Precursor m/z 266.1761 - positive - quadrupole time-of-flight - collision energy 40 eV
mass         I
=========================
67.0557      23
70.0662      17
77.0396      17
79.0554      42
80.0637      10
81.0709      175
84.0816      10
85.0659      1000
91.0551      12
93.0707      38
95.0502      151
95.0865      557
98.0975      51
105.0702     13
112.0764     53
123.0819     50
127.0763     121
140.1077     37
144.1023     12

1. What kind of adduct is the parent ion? [M+H]+
2. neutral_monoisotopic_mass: 265.1678
3. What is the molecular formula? C15H23NO3
4. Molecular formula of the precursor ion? C15H24NO3+
5. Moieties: ester; amide; methoxy
6. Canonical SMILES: COC(=O)CC(NC(=O)CC1=CCCCC1)C1CC1
